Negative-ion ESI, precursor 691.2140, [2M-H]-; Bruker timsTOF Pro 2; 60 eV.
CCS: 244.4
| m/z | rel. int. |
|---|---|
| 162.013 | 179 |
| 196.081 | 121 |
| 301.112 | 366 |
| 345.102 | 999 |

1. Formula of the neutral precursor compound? C16H18N4O3S
2. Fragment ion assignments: 162.013 C7H4N3S-
3. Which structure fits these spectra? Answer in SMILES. O=C(O)CCC1CCCN(C(=O)c2csc(-c3ncccn3)n2)C1
4. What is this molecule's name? 3-{1-[2-(pyrimidin-2-yl)-1,3-thiazole-4-carbonyl]piperidin-3-yl}propanoic acid
